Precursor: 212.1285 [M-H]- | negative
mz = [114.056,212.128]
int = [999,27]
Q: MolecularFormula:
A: C11H19NO3
Q: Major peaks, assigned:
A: 114.056 C5H8NO2-
Q: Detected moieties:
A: carboxylic acid; amide; pyrrolidine
Q: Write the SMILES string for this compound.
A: CC(C)(C)CC(=O)N1CCCC1C(=O)O
Q: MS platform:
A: Orbitrap ID-X
Q: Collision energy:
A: 30% (normalized)
